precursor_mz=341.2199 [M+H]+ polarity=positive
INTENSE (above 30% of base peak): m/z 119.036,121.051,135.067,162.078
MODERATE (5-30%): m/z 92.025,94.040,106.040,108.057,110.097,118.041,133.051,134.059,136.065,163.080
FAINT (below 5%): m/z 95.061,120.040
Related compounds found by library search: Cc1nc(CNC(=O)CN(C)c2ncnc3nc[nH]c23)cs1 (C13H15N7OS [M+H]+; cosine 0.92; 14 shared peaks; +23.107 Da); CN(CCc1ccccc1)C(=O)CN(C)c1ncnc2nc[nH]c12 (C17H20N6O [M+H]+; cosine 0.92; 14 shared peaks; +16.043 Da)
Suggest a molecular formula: C17H24N8
Calculated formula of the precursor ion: C17H25N8+
Total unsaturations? 10
Structure, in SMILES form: CN(CC1CCCN(C)C1c1ccnn1C)c1ncnc2nc[nH]c12
MS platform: Bruker timsTOF Pro 2
Which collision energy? 60 eV
Collision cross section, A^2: 179.5
